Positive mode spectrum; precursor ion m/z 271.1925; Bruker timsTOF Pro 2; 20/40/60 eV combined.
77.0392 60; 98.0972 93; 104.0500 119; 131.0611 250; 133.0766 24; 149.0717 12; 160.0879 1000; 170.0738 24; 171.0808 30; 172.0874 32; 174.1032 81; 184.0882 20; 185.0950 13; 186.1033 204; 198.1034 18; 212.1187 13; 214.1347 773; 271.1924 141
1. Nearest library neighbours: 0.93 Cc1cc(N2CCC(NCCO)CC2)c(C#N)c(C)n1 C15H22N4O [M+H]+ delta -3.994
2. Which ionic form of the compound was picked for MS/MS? [M+H]+
3. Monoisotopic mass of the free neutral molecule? 270.1844
4. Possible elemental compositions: C13H23FN4O (-1.4 ppm), C16H22N4 (+2.9 ppm), C10H24F2N4O2 (-5.6 ppm), C15H26O4 (+7.8 ppm), C13H26N4S (-9.6 ppm); 6 CHNOPSFCl formulas within 10 ppm
5. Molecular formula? C16H22N4
6. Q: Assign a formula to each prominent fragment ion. 214.1347 C13H16N3+, 160.0879 C9H10N3+, 131.0611 C8H7N2+
7. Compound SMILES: Cc1cc(N2CCC(NC3CC3)CC2)c(C#N)c(C)n1
